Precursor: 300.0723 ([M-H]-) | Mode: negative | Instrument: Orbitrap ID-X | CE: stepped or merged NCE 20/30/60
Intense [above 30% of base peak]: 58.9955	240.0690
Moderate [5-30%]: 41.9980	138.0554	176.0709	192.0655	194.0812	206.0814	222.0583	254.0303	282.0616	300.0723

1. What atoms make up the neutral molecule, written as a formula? C13H19NO3S2
2. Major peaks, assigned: 282.0616 C13H16NO2S2-; 240.0690 C11H14NO3S-; 222.0583 C11H12NO2S-; 194.0812 C10H12NO3-; 192.0655 C10H10NO3-; 138.0554 C7H8NO2-; 58.9955 C2H3S-; 41.9980 CNO-
3. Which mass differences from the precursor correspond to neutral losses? H2O (water) to 282.0616
4. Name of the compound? N-[(6-Hydroxy-1,4-dithiepan-6-yl)methyl]-2,5-dimethylfuran-3-carboxamide
5. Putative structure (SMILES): c1(C)cc(C(=O)NCC2(O)CSCCSC2)c(C)o1
